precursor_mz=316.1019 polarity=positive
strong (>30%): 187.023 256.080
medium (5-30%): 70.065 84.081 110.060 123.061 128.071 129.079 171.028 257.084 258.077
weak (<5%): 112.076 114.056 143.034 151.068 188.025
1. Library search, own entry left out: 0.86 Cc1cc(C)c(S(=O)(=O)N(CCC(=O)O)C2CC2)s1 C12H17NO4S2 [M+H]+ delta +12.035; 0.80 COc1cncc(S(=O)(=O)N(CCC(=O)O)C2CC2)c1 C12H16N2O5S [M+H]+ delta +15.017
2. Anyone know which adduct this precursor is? [M+H]+
3. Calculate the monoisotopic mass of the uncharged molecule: 315.0941
4. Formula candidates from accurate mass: C14H18FNO4S (+1.8 ppm), C9H22ClN5OS2 (-2.6 ppm), C15H11F2N5O (+4.6 ppm), C12H21ClF2NO2P (-6.4 ppm), C8H19Cl2N7O2 (-9.9 ppm); 47 CHNOPSFCl formulas within 10 ppm
5. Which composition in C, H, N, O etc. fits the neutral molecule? C14H18FNO4S
6. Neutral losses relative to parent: C2H4O2 (acetic acid) to 256.080
7. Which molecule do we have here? 3-(N-cyclopropyl-4-fluoro-2,6-dimethylbenzenesulfonamido)propanoic acid
8. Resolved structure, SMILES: Cc1cc(F)cc(C)c1S(=O)(=O)N(CCC(=O)O)C1CC1
9. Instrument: Bruker timsTOF Pro 2
10. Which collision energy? 20 eV
11. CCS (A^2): 159.3
